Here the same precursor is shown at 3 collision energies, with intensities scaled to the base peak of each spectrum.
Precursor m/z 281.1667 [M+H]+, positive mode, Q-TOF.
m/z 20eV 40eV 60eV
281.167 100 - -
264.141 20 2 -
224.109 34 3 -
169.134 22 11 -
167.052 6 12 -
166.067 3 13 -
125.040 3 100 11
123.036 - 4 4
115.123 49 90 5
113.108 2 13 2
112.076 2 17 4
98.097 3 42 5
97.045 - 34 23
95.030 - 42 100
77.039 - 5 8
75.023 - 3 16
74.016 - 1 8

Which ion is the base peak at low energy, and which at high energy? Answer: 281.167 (C15H22FN2O2+) and 95.030 (C6H4F+), respectively.
{"fragments": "264.141 C15H19FNO2+, 224.109 C12H15FNO2+, 169.134 C9H17N2O+, 167.052 C9H8FO2+, 166.067 C9H9FNO+, 125.040 C7H6FO+, 115.123 C6H15N2+, 113.108 C6H13N2+", "formula": "C15H21FN2O2", "smiles": "CC1CN(C(=O)CCOc2ccc(F)cc2)CC(C)N1"}
